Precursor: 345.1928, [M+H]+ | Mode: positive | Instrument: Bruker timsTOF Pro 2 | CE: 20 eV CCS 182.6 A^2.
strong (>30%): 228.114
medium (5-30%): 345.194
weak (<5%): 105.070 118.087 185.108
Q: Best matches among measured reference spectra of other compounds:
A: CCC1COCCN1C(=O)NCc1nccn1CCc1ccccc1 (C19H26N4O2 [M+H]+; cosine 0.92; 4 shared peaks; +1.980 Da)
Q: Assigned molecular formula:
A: C18H24N4O3
Q: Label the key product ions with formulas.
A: 228.114 C13H14N3O+, 118.087 C5H12NO2+
Q: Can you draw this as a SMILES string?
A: O=C(NCc1nccn1CCc1ccccc1)N1CC(O)CC1CO
Q: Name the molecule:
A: (2S,4S)-4-hydroxy-2-(hydroxymethyl)-N-{[1-(2-phenylethyl)-1H-imidazol-2-yl]methyl}pyrrolidine-1-carboxamide
